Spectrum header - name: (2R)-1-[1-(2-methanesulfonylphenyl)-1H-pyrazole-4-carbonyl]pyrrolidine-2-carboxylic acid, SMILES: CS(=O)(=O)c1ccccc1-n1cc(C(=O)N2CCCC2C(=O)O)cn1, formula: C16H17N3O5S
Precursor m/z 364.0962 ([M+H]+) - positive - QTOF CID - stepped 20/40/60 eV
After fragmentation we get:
259.119 (63), 250.030 (184), 249.031 (999, C11H9N2O3S+), 248.015 (31), 186.957 (34), 184.998 (27), 172.078 (205), 164.084 (51), 143.040 (176), 91.055 (30)
CCS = 199.3
